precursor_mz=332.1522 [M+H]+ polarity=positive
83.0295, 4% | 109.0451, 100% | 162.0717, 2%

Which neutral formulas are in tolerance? C16H18FN5O2 (+1.4 ppm), C12H27Cl2N3O3 (+6.0 ppm), C13H24F3NO3S (+6.1 ppm), C18H21NO5 (+8.9 ppm), C16H23F2NO2S (+9.6 ppm); 44 CHNOPSFCl formulas within 10 ppm
What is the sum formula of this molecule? C16H18FN5O2
What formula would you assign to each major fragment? 109.0451 C7H6F+
Marker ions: 109.0451 = fluorobenzyl
Structure, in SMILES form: Cc1c(NC(=O)C2(C)CNC(=O)C2)nnn1Cc1ccccc1F
Best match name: N-{1-[(2-fluorophenyl)methyl]-5-methyl-1H-1,2,3-triazol-4-yl}-3-methyl-5-oxopyrrolidine-3-carboxamide
Which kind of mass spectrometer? Bruker timsTOF Pro 2
Collision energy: 40 eV
Collision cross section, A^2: 178.1
